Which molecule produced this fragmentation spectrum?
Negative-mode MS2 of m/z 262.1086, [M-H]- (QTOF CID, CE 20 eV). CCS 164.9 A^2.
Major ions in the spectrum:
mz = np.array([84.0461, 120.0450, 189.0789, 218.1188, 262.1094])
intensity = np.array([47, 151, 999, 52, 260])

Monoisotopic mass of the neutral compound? 263.1158
Q: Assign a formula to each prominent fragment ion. 218.1188 C13H16NO2-; 189.0789 C11H11NO2-; 120.0450 C7H6NO-; 84.0461 C4H6NO-
Which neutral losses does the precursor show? CO2 (carbon dioxide) to 218.1188
Proposed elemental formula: C14H17NO4
RDBE: 7
What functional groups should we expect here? carboxylic acid; amide; benzene ring
What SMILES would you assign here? CCOc1ccccc1CNC(=O)C1(C(=O)O)CC1
